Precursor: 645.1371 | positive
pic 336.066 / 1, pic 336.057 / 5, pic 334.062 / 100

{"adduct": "[2M+Na]+", "formula": "C16H13N3O2S", "instrument": "Bruker timsTOF Pro 2", "collision_energy": "40 eV", "ccs": "232.8"}
